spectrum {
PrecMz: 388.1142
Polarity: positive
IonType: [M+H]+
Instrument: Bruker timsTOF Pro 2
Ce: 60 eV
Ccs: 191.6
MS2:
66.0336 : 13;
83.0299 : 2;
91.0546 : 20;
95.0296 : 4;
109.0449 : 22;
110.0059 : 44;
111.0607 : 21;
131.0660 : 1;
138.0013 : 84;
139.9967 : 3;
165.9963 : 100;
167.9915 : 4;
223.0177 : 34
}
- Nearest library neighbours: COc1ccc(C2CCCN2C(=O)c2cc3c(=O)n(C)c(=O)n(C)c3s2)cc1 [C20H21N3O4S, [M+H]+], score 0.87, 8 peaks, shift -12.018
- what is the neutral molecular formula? C16H19F2N3O4S
- Unsaturation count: 8
- Any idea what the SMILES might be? Cn1c(=O)c2cc(C(=O)NCC3(O)CCC(F)(F)CC3)sc2n(C)c1=O
